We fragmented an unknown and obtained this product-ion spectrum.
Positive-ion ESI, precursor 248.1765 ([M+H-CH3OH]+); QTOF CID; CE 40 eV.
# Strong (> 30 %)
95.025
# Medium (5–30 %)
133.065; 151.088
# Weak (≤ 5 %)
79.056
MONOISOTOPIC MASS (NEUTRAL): 279.1947. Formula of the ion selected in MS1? C14H22N3O+. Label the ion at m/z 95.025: C4H3N2O+. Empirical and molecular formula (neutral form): C15H25N3O2. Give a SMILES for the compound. COC1(C(C)NC(=O)c2cnn(CC(C)C)c2)CCC1. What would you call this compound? N-[1-(1-methoxycyclobutyl)ethyl]-1-(2-methylpropyl)-1H-pyrazole-4-carboxamide.
